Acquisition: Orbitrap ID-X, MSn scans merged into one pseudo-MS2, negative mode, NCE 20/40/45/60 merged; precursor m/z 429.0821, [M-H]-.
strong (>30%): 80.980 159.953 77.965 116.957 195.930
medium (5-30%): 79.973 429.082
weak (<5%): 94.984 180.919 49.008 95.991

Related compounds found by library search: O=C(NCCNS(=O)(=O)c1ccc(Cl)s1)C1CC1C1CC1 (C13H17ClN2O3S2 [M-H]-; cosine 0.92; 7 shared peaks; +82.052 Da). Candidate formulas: C17H23ClN4O3S2 (-1.5 ppm), C11H19ClF4N4O7 (+3.6 ppm), C14H15F5N4O6 (-4.2 ppm); 162 CHNOPSFCl formulas within 5 ppm. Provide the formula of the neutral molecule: C17H23ClN4O3S2. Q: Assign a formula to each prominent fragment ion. 159.953 C4H2NO2S2-; 80.980 C4HS-; 77.965 NO2S-. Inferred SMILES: Cc1cc(NC(=O)C2CCN(S(=O)(=O)c3ccc(Cl)s3)CC2)n(C(C)C)n1.
